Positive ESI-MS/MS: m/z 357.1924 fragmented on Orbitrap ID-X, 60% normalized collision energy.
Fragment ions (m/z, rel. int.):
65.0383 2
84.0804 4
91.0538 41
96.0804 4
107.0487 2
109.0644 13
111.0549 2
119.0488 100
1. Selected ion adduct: [M+H]+
2. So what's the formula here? C19H24N4O3
3. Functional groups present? amide; tertiary amine; benzene ring; piperidine
4. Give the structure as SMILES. Cc1cc(NC(=O)CN2CCC(NC(=O)c3ccccc3C)CC2)no1
5. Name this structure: 2-methyl-N-(1-{[(5-methyl-1,2-oxazol-3-yl)carbamoyl]methyl}piperidin-4-yl)benzamide
